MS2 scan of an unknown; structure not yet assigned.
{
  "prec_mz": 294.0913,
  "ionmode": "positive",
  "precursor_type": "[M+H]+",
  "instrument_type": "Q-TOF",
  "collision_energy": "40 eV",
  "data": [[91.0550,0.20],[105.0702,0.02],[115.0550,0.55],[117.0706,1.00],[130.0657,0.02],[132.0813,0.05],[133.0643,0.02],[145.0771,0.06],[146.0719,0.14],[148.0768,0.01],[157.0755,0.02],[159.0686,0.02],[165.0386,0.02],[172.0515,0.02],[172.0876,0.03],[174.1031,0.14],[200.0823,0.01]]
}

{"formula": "C13H15N3O3S", "groups": "aniline nitrogen, sulfonamide, benzene ring", "smiles": "CCc1nc(NS(=O)(=O)c2ccc3c(c2)CCC3)no1"}
